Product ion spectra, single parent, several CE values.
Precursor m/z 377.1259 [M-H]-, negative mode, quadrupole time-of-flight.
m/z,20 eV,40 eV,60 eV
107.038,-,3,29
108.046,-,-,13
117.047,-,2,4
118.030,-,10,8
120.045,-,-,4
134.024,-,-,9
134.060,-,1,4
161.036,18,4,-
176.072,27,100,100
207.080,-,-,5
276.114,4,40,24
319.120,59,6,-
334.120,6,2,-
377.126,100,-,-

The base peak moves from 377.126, C20H17N4O4-, at the lowest energy to 176.072, C10H10NO2-, at the highest.
1. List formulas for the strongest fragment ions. 319.120 C18H15N4O2-, 176.072 C10H10NO2-, 161.036 C8H5N2O2-, 108.046 C6H6NO-
2. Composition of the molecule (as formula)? C20H18N4O4
3. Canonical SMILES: O=C(COc1ccc(N2CCCC2=O)cc1)Nc1cccc(-c2nnco2)c1
